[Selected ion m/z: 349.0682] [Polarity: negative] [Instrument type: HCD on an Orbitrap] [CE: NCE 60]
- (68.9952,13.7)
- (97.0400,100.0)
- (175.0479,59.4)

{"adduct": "[M+Cl]-", "neutral_mass": "314.0991", "formula": "C13H13F3N4O2", "fragments": "68.9952 CF3-", "smiles": "Cc1cc(NC(=O)Cn2nc(C(F)(F)F)cc2C2CC2)no1"}
